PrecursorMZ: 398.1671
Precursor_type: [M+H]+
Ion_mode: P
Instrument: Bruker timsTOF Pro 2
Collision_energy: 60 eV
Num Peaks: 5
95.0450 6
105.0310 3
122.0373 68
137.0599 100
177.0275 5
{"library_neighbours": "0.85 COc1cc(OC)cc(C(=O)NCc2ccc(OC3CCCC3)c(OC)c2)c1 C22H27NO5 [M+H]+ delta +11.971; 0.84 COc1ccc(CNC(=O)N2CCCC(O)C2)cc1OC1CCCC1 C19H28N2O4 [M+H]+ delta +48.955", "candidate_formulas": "C15H21F2N9S (-2.6 ppm), C19H22F3N3O3 (-3.8 ppm), C15H24ClN9S (+8.6 ppm); 107 CHNOPSFCl formulas within 10 ppm", "formula": "C19H22F3N3O3", "fragments": "177.0275 C6H4F3N2O+, 137.0599 C8H9O2+", "smiles": "COc1ccc(CNC(=O)c2cnn(CC(F)(F)F)c2)cc1OC1CCCC1"}
